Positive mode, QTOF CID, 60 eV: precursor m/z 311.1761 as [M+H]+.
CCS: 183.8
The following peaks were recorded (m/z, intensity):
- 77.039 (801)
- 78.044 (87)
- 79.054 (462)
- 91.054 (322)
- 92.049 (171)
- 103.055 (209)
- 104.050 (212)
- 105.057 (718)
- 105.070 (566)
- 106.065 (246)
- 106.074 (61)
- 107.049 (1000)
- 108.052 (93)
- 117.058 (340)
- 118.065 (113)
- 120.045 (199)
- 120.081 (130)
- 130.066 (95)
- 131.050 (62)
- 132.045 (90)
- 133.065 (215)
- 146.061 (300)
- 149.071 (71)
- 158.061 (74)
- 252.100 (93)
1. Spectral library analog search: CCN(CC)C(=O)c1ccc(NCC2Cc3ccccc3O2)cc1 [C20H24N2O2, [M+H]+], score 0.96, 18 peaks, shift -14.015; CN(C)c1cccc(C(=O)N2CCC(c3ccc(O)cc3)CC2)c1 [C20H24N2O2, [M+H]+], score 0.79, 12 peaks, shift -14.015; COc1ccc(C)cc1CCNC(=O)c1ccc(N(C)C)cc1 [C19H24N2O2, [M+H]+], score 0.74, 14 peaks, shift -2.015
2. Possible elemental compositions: C14H25F3N2S (-0.7 ppm), C19H22N2O2 (+2.2 ppm), C12H27N2O5P (+9.9 ppm); 25 CHNOPSFCl formulas within 10 ppm
3. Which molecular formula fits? C19H22N2O2
4. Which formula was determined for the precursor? C19H23N2O2+
5. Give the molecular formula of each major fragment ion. 107.049 C7H7O+, 105.057 C7H7N+, 77.039 C6H5+
6. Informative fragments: 91.054 = benzyl/tropylium, 77.039 = phenyl
7. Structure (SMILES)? c1cc(NCC2Cc3ccccc3O2)ccc1C(=O)NC(C)C
8. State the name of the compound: 4-{[(2,3-dihydro-1-benzofuran-2-yl)methyl]amino}-N-(propan-2-yl)benzamide
